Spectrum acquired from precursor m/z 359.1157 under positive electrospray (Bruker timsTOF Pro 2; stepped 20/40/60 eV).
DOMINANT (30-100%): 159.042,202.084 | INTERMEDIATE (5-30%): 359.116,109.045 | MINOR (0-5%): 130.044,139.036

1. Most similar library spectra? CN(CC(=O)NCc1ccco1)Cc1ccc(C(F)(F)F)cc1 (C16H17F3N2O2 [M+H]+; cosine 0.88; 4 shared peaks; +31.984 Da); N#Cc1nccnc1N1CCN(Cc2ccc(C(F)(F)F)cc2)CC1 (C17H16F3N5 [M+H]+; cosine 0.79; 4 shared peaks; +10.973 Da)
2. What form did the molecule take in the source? [M+H]+
3. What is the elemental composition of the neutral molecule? C15H17F3N4OS
4. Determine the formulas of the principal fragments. 202.084 C10H11F3N+, 159.042 C8H6F3+, 109.045 C7H6F+
5. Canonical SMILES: CCc1nnc(NC(=O)CN(C)Cc2ccc(C(F)(F)F)cc2)s1
6. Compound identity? N-(5-ethyl-1,3,4-thiadiazol-2-yl)-2-[methyl({[4-(trifluoromethyl)phenyl]methyl})amino]acetamide
